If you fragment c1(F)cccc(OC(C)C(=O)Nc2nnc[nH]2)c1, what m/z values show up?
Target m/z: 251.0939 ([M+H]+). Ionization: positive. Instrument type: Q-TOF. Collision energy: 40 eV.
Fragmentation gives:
# MAJOR
84.043 85.051 [C2H5N4+] 111.067 [C4H7N4+] 121.052
# MODERATE
91.054 [C7H7+] 95.031 [C6H4F+] 97.051 [C3H5N4+] 109.045 [C7H6F+] 111.031 [C3H3N4O+] 139.057 [C8H8FO+]
# MINOR
112.050 140.069
CCS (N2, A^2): 160.0
